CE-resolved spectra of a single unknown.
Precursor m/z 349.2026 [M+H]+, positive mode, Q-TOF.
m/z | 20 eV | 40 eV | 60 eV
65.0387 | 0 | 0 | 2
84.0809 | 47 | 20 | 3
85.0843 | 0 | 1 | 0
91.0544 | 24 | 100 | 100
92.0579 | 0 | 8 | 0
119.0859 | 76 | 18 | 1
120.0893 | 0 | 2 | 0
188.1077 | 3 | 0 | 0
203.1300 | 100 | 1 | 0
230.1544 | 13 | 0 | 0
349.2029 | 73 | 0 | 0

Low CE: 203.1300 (C11H15N4+) most intense. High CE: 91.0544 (C7H7+) most intense.
{"fragments": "230.1544 C15H20NO+; 203.1300 C11H15N4+; 119.0859 C9H11+; 91.0544 C7H7+; 84.0809 C5H10N+", "formula": "C21H24N4O", "smiles": "C(CC)(C(=O)N1CCC(Nc2ncccc2C#N)CC1)c1ccccc1", "name": "2-{[1-(2-phenylbutanoyl)piperidin-4-yl]amino}pyridine-3-carbonitrile"}
